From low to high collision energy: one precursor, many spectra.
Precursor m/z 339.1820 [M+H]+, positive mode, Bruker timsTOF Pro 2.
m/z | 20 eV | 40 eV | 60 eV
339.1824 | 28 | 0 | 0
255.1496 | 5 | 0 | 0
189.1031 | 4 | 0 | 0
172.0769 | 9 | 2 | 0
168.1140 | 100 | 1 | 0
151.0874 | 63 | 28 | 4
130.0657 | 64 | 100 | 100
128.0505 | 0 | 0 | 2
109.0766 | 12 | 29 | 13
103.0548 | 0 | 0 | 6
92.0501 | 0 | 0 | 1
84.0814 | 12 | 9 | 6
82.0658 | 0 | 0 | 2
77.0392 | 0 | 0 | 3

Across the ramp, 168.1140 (C8H14N3O+) is the base peak at the low end and 130.0657 (C9H8N+) at the high end.
Question: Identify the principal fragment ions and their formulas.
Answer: 168.1140 C8H14N3O+; 151.0874 C8H11N2O+; 130.0657 C9H8N+; 109.0766 C6H9N2+; 84.0814 C5H10N+
Question: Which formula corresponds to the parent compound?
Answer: C19H22N4O2
Question: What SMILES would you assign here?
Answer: Cc1nc(C2(NC(=O)CCc3c[nH]c4ccccc34)CCCC2)no1
